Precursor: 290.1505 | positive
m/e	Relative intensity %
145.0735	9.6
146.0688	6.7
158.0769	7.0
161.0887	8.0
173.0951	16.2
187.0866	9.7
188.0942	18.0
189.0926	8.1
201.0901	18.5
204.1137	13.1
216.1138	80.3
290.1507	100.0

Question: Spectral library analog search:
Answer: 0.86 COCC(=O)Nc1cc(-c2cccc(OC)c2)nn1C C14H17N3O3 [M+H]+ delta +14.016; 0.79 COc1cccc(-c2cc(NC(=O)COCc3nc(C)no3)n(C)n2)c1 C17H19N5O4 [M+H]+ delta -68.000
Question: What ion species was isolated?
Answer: [M+H]+
Question: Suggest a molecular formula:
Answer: C15H19N3O3
Question: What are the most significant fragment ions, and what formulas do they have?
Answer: 216.1138 C12H14N3O+; 204.1137 C11H14N3O+; 188.0942 C11H12N2O+; 187.0866 C11H11N2O+
Question: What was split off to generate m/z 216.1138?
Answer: C3H6O2
Question: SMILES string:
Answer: CCOCC(=O)Nc1cc(-c2cccc(OC)c2)nn1C
Question: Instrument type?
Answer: Bruker timsTOF Pro 2
Question: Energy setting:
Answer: stepped 20/40/60 eV
Question: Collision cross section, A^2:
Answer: 174.1
